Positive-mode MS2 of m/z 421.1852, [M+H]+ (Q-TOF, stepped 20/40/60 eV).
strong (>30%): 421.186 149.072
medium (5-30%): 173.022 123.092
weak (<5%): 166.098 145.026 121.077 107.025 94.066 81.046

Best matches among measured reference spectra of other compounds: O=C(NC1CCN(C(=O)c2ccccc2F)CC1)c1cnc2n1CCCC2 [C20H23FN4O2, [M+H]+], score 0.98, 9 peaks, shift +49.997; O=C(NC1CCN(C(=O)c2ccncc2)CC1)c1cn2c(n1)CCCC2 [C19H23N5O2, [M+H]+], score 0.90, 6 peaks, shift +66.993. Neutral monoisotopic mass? 420.1773. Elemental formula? C21H23F3N4O2. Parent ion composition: C21H24F3N4O2+. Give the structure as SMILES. O=C(NC1CCN(C(=O)c2ccccc2C(F)(F)F)CC1)c1cnc2n1CCCC2.
